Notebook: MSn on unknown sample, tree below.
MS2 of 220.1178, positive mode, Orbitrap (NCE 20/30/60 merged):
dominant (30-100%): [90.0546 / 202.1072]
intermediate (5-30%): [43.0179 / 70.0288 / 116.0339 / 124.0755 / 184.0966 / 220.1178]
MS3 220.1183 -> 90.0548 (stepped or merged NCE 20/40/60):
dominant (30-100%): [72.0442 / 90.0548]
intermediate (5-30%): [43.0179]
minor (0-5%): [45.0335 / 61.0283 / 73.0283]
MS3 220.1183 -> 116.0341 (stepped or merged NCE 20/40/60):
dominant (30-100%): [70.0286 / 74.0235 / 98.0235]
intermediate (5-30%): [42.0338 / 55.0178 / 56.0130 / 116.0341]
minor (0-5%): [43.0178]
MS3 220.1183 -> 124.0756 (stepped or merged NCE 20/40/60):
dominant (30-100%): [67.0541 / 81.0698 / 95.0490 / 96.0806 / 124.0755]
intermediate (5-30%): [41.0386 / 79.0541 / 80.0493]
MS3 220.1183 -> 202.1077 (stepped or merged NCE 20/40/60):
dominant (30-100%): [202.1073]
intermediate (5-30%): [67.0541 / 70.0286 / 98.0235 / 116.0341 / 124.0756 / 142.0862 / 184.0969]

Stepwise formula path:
C9H18NO5+ -(C6H10O3)-> C3H8NO2+
C9H18NO5+ -(C5H12O2)-> C4H6NO3+
C9H18NO5+ -(C2H8O4)-> C7H10NO+
C9H18NO5+ -(H2O)-> C9H16NO4+
Adduct: [M+H]+
Formula: C9H17NO5
Smiles: CC(C)(CO)C(O)C(=O)NCCC(=O)O
Name: pantothenic acid
